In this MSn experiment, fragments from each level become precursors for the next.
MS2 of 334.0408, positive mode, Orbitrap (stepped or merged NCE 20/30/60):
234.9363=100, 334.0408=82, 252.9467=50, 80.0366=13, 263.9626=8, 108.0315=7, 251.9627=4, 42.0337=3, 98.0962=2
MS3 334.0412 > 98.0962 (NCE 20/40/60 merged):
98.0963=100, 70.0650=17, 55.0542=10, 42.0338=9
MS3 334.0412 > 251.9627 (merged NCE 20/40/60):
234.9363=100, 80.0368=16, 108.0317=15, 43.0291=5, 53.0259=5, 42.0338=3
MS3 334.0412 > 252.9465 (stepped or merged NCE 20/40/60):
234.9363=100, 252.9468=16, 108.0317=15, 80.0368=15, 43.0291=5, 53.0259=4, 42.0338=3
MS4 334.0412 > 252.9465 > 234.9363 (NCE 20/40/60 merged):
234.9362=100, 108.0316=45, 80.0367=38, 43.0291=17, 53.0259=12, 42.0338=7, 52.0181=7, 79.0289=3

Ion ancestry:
C11H17IN3O+ -(C5H5IN2O)-> C6H12N+
C11H17IN3O+ -(C6H10)-> C5H7IN3O+
Determine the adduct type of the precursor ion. [M+H]+
Which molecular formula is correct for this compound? C11H16IN3O
Compound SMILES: CC1CCCCN1C(=O)c1nn(C)cc1I
